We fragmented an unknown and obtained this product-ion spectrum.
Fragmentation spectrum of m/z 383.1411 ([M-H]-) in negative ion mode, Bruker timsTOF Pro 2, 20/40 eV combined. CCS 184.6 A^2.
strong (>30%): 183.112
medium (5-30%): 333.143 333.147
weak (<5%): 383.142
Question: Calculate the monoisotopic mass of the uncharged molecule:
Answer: 384.1497
Question: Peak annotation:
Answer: 333.147 C17H21N2O5-, 333.143 C18H19F2N2O2-, 183.112 C9H15N2O2-
Question: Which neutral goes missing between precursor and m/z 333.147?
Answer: CF2
Question: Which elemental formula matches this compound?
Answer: C18H22F2N2O5
Question: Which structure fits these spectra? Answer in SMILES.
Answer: O=C(CN1CCCCCCC1=O)NCc1cc2c(cc1OC(F)F)OCO2
